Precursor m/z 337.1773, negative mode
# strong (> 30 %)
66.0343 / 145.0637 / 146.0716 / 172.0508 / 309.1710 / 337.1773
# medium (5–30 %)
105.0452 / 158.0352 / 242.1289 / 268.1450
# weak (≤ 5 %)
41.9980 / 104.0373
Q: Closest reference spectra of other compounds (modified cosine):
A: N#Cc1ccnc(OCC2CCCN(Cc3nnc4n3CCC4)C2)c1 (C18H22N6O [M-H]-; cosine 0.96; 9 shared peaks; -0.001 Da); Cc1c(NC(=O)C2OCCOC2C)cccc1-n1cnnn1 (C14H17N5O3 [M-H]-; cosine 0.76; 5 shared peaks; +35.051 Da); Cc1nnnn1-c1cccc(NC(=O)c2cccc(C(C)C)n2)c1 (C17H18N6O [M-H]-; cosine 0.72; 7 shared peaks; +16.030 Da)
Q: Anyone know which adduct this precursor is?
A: [M-H]-
Q: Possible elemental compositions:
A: C16H32FO2PS (+0.3 ppm), C17H26N2O5 (+1.2 ppm), C18H22N6O (-2.8 ppm); 19 CHNOPSFCl formulas within 5 ppm
Q: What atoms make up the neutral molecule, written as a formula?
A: C18H22N6O
Q: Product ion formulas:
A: 105.0452 C6H5N2-, 104.0373 C6H4N2-, 66.0343 C4H4N-, 41.9980 CNO-
Q: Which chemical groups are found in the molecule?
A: amide, benzene ring
Q: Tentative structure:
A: Cc1nnnn1-c1cccc(NC(=O)C(CC(C)C)n2cccc2)c1
Q: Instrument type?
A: Orbitrap ID-X
Q: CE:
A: 30% (normalized)
